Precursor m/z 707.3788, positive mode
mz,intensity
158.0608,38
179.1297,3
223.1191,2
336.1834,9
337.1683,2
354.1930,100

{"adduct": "[2M+H]+", "formula": "C19H23N5O2", "fragments": "354.1930 C19H24N5O2+, 336.1834 C19H22N5O+, 158.0608 C10H8NO+", "rdbe": "11", "groups": "amide, alcohol, benzene ring, indole", "smiles": "n1(C)cc(C(=O)NCC2CC(c3nncn3C)CC2O)c2ccccc21", "instrument": "Bruker timsTOF Pro 2", "collision_energy": "40 eV", "ccs": "251.5"}
